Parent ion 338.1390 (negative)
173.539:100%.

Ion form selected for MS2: [M+Cl]-. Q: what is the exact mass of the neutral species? 303.1695. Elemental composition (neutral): C15H21N5O2. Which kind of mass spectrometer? Orbitrap ID-X. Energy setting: stepped or merged NCE 15/20/60.
